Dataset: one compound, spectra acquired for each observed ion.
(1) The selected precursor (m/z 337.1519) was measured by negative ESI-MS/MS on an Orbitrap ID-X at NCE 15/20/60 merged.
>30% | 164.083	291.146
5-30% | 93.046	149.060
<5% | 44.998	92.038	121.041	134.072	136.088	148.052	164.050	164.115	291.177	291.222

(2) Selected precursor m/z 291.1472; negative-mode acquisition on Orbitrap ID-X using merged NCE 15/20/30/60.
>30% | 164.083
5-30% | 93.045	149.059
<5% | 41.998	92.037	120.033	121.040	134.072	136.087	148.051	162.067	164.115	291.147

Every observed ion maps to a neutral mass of 292.1537 from 337.1519 as [M+HCOO]-; 292.1545 from 291.1472 as [M-H]-.
Which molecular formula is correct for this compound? C14H20N4O3
Exercise: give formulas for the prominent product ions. from the [M+HCOO]- precursor, 291.146 C14H19N4O3-, 164.083 C8H10N3O-, 149.060 C7H7N3O-, 93.046 C5H5N2-
SMILES: CN(C)C(=O)c1cc(NC(=O)NC2(C)CCOC2)ccn1
